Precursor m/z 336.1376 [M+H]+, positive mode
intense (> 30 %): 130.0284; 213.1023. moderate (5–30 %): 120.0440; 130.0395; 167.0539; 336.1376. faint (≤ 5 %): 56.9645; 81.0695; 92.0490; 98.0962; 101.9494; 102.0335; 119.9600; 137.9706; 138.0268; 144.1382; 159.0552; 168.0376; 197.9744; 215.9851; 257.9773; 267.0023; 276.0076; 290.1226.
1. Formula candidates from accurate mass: C16H21N3O3S (-0.1 ppm), C8H23ClFN7O2S (-1.0 ppm), C24H17NO (-2.1 ppm), C13H19F6NO2 (-5.0 ppm); 30 CHNOPSFCl formulas within 5 ppm
2. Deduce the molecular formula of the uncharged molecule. C16H21N3O3S
3. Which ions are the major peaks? 213.1023 C13H13N2O+; 120.0440 C7H6NO+; 81.0695 C6H9+
4. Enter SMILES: CCS(=O)(=O)N(C)C1CCN(C(=O)c2cccc(C#N)c2)CC1
5. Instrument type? Orbitrap ID-X
6. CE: merged NCE 15/20/60
